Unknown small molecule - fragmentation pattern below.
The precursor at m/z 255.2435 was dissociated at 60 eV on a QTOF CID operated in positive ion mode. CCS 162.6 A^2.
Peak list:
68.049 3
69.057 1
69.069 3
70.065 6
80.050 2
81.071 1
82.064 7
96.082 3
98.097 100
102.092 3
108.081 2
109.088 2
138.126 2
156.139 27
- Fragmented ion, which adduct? [M+H]+
- So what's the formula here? C15H30N2O
- List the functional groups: alcohol; secondary amine; tertiary amine; piperidine
- Putative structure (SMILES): CC(O)CN1CCC(CNCC2CCCC2)CC1
